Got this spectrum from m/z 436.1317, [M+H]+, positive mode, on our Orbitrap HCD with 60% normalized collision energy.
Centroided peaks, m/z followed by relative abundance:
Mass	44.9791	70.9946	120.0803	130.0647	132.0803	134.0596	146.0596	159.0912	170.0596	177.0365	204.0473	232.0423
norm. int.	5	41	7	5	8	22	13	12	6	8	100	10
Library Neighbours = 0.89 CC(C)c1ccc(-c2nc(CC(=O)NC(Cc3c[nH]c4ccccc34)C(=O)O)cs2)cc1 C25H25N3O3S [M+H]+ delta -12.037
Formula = C23H21N3O4S
Fragments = 232.0423 C12H10NO2S+; 204.0473 C11H10NOS+; 159.0912 C10H11N2+; 132.0803 C9H10N+; 130.0647 C9H8N+
Groups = carboxylic acid, amide, methoxy, benzene ring, indole, thiazole
Smiles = COc1ccc(-c2nc(CC(=O)NC(Cc3c[nH]c4ccccc34)C(=O)O)cs2)cc1
